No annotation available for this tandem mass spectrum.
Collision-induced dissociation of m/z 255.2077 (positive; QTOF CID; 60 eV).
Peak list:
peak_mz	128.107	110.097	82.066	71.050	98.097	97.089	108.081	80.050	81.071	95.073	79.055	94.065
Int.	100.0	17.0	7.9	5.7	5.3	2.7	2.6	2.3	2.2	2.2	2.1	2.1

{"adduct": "[M+H]+", "precursor_ion": "C14H27N2O2+", "fragments": "128.107 C7H14NO+, 110.097 C7H12N+, 98.097 C6H12N+, 82.066 C5H8N+, 71.050 C4H7O+", "formula": "C14H26N2O2", "smiles": "CC(C(=O)NC1CCCCC1)N1CCC(CO)C1", "name": "N-cyclohexyl-2-[3-(hydroxymethyl)pyrrolidin-1-yl]propanamide"}
